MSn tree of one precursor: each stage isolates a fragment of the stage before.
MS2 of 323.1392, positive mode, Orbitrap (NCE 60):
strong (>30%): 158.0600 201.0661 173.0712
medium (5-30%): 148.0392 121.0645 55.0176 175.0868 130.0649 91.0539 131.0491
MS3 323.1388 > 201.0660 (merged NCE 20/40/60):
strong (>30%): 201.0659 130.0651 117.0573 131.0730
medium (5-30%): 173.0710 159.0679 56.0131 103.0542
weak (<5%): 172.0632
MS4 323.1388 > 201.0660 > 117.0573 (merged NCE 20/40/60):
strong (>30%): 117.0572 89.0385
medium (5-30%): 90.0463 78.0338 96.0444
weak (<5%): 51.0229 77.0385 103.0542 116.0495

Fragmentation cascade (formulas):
C19H19N2O3+ -(C8H10O)-> C11H9N2O2+ -(C3H2NO2)-> C8H7N+
Q: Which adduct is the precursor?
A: [M+H]+
Q: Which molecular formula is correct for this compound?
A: C19H18N2O3
Q: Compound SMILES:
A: COc1ccccc1CC(=O)NCc1ccc(-c2ccco2)nc1
